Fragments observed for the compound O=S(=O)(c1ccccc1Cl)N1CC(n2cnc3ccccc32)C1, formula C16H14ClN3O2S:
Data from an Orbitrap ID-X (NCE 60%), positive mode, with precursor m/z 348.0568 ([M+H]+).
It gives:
over 30%: 139.0055
5 to 30%: 93.0332, 119.0601 [C7H7N2+], 129.0099, 145.0757 [C9H9N2+], 174.9614 [C6H4ClO2S+]
up to 5%: 51.0228, 75.0227 [C6H3+], 86.9993, 94.0410, 110.9995 [C6H4Cl+], 111.0438, 121.0393, 125.0149 [C7H6Cl+], 130.9714 [C5H4ClS+], 158.9662 [C6H4ClOS+]
